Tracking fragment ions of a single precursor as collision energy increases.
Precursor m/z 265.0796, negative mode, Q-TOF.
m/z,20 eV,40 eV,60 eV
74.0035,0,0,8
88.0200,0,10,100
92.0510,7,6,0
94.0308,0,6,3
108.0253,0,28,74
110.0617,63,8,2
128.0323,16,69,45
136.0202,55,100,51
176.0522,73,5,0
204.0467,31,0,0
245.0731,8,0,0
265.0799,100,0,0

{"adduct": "[M-H]-", "fragments": "136.0202 C7H3FNO-; 128.0323 C6H4F2N-; 110.0617 C6H8NO-; 108.0253 C6H3FN-", "formula": "C13H12F2N2O2", "smiles": "Cc1noc(C)c1CC(=O)Nc1cc(F)ccc1F"}
